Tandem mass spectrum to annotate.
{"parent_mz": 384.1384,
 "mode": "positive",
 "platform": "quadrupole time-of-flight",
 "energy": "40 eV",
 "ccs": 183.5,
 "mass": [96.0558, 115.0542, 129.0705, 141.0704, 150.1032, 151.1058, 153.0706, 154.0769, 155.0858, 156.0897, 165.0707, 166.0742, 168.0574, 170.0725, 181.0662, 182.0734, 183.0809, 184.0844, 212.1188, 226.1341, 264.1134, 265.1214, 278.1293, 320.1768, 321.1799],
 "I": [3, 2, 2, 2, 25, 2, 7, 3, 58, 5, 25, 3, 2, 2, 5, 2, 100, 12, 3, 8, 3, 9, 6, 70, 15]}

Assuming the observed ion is [M+H]+, M is 384.1384 - 1.0073 = 383.1311 Da.
112 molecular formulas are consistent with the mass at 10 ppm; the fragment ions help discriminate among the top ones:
C17H22FN3O4S -1.0 ppm, 94%
C20H21N3O3S +2.0 ppm, 96%
C10H22FN9O2S2 -2.8 ppm, 95%
C10H19F2N9O3S +3.0 ppm, 96%
Tied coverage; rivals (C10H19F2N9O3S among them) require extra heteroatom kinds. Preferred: C20H21N3O3S, +2.0 ppm, RDBE 12.
Formulas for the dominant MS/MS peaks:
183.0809 C13H11O+, loss of C7H11N3O2S
181.0662 C13H9O+, loss of C7H13N3O2S
165.0707 C13H9+, loss of C7H13N3O3S
155.0858 C12H11+, loss of C8H11N3O3S
153.0706 C12H9+, loss of C8H13N3O3S
Pieces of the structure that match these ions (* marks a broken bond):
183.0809 *Cc1ccccc1Oc1ccccc1
181.0662 *Cc1ccccc1Oc1ccccc1
Conclusion: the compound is O=S(=O)(Cc1ccccc1Oc1ccccc1)c1nnc2n1CCCCC2, formula C20H21N3O3S.
